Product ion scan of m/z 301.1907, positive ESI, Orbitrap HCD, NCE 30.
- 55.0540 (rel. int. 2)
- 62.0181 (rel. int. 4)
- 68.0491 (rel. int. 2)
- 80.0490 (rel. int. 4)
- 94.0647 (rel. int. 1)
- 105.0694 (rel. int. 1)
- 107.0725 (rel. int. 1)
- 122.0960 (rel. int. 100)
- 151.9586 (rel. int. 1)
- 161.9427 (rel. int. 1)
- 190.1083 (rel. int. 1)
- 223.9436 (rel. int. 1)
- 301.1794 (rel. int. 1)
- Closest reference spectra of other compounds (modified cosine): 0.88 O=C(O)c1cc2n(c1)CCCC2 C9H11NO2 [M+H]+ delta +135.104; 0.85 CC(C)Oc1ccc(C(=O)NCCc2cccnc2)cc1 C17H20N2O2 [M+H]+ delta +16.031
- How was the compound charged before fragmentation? [M+H]+
- Monoisotopic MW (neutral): 300.1838
- Formula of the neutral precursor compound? C18H24N2O2
- What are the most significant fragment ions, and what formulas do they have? 122.0960 C8H12N+, 80.0490 C5H6N+
- Loss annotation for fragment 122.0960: C10H13NO2
- Write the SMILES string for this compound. CC(C)Oc1ccc(NC(=O)C(C(C)C)n2cccc2)cc1
